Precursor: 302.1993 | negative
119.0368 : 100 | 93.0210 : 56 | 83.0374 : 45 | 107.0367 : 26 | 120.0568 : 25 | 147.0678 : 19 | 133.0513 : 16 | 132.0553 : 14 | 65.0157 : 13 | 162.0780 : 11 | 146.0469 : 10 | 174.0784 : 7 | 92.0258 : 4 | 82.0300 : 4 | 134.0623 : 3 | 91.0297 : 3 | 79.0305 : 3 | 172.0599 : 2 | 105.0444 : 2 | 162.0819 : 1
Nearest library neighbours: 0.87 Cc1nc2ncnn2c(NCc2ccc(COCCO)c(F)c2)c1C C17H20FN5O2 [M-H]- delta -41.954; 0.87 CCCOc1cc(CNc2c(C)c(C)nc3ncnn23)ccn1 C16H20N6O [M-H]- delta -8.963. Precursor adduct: [M-H]-. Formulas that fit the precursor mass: C16H25N5O (+2.2 ppm), C16H33NS2 (+3.7 ppm), C15H30ClN3O (-3.8 ppm), C11H25F4N5 (+6.5 ppm); 8 CHNOPSFCl formulas within 10 ppm. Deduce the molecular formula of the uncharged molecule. C16H25N5O. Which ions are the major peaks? 162.0780 C7H8N5-; 147.0678 C7H7N4-; 146.0469 C6H4N5-; 133.0513 C6H5N4-; 132.0553 C7H6N3-. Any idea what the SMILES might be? Cc1nc2ncnn2c(NCC2CCOC2C(C)(C)C)c1C. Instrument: Bruker timsTOF Pro 2. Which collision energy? 60 eV. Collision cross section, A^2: 177.7.
